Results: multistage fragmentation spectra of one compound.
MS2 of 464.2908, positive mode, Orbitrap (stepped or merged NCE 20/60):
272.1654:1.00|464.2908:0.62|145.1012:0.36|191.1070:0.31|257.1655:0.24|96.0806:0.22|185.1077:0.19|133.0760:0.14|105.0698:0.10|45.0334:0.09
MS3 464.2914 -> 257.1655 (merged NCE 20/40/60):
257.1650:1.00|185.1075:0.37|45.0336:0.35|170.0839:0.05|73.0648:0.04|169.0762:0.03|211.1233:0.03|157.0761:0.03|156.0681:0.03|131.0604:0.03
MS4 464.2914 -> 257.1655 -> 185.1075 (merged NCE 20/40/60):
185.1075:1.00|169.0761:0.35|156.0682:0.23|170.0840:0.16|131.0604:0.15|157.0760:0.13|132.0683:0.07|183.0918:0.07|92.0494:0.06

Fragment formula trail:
C28H38N3O3+ -(C12H17NO2)-> C16H21N2O+ -(C4H8O)-> C12H13N2+
1. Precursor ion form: [M+H]+
2. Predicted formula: C28H37N3O3
3. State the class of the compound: Organoheterocyclic compounds > Benzimidazoles
4. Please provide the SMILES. CCOCCn1c(C2CCN(CCc3ccc(C(C)(C)C(=O)O)cc3)CC2)nc2ccccc21
5. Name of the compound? Bilastine
